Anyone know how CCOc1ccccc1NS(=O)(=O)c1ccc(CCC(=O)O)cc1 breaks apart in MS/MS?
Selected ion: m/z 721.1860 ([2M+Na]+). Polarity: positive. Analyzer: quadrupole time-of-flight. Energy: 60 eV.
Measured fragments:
+++ [> 30 %] | 159.0669; 372.0887
++ [5–30 %] | 130.0267
+ [≤ 5 %] | 130.0233; 137.0863; 147.0675
CCS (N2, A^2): 251.2
